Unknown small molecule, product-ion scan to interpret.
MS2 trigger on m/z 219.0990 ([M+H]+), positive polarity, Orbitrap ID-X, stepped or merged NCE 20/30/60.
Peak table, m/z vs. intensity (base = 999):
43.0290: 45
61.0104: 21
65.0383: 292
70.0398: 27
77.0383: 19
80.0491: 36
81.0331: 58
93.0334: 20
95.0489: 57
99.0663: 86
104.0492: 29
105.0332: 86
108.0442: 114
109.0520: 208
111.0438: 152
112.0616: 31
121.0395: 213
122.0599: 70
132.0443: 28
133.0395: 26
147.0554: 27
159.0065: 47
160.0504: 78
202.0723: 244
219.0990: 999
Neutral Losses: H3N (ammonia) to 202.0723
Formula: C9H10N6O
Rdbe: 8
Smiles: [nH]1nc(N)c(N=Nc2ccc(O)cc2)c1N
